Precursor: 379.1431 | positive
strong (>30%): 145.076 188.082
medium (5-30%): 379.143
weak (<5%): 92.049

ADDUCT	[M+H]+
CANDIDATE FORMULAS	C17H22N4O4S (-0.9 ppm), C18H28Cl2O4 (-1.7 ppm), C25H18N2O2 (-2.7 ppm), C12H26O13 (-4.0 ppm), C16H25F2N2O2PS (+4.2 ppm); 65 CHNOPSFCl formulas within 5 ppm
FORMULA	C17H22N4O4S
SMILES	CC(NC(=O)N1CCOC2(CCS(=O)(=O)C2)C1)c1nc2ccccc2[nH]1
INSTRUMENT	Orbitrap ID-X
COLLISION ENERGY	stepped or merged NCE 20/30/60
